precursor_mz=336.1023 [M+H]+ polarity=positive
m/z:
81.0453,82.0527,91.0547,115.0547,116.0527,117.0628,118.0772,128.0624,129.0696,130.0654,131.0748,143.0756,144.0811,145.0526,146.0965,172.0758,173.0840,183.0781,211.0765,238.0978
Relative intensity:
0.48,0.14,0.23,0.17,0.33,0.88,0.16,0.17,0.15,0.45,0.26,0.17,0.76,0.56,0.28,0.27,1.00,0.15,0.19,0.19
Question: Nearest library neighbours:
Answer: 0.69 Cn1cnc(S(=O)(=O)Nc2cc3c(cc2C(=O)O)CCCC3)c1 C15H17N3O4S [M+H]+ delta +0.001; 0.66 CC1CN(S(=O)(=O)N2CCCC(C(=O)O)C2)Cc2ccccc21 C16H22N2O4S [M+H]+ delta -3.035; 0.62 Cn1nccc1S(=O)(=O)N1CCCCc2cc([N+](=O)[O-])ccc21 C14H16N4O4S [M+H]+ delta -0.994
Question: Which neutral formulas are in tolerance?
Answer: C18H16F3NS (-1.6 ppm), C15H14F5NO2 (+1.7 ppm), C15H17N3O4S (+3.1 ppm), C18H14ClN5 (+3.7 ppm), C21H12F3N (+8.5 ppm); 79 CHNOPSFCl formulas within 10 ppm
Question: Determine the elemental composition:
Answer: C15H17N3O4S
Question: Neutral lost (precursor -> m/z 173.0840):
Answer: C4H7N2O3S
Question: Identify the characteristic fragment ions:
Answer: 91.0547 = benzyl/tropylium
Question: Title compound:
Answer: 3-(1-methyl-1H-pyrazole-5-sulfonamido)-5,6,7,8-tetrahydronaphthalene-2-carboxylic acid
Question: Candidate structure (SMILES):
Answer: Cn1nccc1S(=O)(=O)Nc1cc2c(cc1C(=O)O)CCCC2
Question: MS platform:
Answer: Bruker timsTOF Pro 2
Question: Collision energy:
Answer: 60 eV
Question: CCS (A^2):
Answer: 176.5
